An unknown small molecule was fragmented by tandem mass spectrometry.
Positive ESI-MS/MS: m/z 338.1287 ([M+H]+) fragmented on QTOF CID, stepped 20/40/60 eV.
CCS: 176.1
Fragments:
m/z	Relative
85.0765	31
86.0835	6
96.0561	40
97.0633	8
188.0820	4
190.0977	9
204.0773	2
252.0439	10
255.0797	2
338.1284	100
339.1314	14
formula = C14H19N5O3S
smiles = Cn1ncnc1COc1ccc(S(=O)(=O)N2CCNCC2)cc1
